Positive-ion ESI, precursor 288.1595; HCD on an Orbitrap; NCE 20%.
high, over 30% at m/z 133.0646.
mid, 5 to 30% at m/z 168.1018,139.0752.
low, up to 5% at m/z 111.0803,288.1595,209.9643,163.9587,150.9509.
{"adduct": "[M+H]+", "formula": "C17H21NO3", "smiles": "O=C(NCc1cccc2c1OCC2)C12CCCC1OCC2"}
